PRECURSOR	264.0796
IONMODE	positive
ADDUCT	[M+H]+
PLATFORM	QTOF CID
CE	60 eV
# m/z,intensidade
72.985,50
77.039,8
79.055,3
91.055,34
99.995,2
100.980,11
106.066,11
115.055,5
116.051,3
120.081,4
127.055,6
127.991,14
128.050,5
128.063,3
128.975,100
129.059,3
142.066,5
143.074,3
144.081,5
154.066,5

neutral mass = 263.0713
formula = C14H14ClNO2
diagnostic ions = 77.039 = phenyl
smiles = CCN(C(=O)c1ccc(Cl)o1)c1ccccc1C
